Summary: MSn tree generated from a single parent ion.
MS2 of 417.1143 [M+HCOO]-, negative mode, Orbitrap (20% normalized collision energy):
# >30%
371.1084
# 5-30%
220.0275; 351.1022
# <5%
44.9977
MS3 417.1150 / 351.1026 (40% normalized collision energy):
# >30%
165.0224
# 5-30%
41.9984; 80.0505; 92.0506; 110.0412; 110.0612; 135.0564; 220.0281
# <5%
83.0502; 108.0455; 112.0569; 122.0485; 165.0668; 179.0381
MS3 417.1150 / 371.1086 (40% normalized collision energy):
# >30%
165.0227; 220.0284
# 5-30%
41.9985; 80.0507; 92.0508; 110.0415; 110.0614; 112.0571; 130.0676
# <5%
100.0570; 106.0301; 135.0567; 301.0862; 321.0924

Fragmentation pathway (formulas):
C17H20ClF2N4O4-, minus CH3FO2 gives C16H17ClFN4O2-
C17H20ClF2N4O4-, minus CH2O2 gives C16H18ClF2N4O2-
Formula	C16H19ClF2N4O2
Smiles	Cn1c(CNC(=O)N2CCC(F)(F)C(CO)C2)nc2cccc(Cl)c21
